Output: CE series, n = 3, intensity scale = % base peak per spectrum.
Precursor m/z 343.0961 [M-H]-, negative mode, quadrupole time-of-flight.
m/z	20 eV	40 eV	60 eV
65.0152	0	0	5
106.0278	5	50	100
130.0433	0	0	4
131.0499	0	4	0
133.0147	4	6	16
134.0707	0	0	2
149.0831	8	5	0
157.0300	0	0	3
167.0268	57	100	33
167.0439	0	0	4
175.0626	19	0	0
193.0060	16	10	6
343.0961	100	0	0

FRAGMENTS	193.0060 C10H6ClO2-, 175.0626 C8H7N4O-, 167.0268 C9H8ClO-, 133.0147 C5HN4O-
FORMULA	C17H17ClN4O2
SMILES	c1cc(Cl)cc2c1OCCC2C(=O)Nc1nn(C(C)C)cc1C#N
